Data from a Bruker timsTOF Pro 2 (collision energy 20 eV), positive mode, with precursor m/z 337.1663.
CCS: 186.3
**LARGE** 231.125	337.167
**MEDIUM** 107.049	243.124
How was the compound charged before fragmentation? [M+H]+. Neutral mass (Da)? 336.1586. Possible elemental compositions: C12H25F4N2O2P (+0.1 ppm), C19H20N4O2 (+1.2 ppm), C9H18F2N10O2 (+2.4 ppm), C9H21FN10OS (-4.3 ppm), C11H25ClN8S (-6.3 ppm); 45 CHNOPSFCl formulas within 10 ppm. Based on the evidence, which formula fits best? C19H20N4O2. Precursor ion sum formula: C19H21N4O2+. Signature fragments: 107.049 = hydroxybenzyl. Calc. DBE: 12. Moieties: phenol, benzene ring, pyridine, pyrimidine. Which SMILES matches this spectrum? CCc1cc(=O)[nH]c(-c2ccc(N(C)Cc3ccc(O)cc3)nc2)n1.
